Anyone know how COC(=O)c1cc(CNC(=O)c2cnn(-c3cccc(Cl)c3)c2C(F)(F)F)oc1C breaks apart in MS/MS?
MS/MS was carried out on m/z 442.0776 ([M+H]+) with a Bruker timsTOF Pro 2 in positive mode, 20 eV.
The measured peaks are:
+++ (over 30%): 153.055
++ (5 to 30%): 273.005, 121.029
+ (up to 5%): 302.031, 290.031
Collision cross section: 204.0
